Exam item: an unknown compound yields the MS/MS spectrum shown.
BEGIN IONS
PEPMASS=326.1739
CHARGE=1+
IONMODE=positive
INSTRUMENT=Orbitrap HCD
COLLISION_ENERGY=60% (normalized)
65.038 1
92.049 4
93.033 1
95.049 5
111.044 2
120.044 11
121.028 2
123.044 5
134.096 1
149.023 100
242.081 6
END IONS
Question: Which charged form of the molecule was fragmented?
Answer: [M+H]+
Question: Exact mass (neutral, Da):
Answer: 325.1678
Question: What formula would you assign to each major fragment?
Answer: 242.081 C14H12NO3+, 149.023 C8H5O3+, 123.044 C7H7O2+, 120.044 C7H6NO+, 95.049 C6H7O+, 92.049 C6H6N+
Question: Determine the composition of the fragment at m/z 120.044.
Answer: C7H6NO+
Question: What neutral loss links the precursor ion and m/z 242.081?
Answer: C6H12
Question: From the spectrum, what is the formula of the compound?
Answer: C20H23NO3
Question: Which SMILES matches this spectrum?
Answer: O=C(Nc1c(C(C)C)cccc1C(C)C)c1ccc2c(c1)OCO2
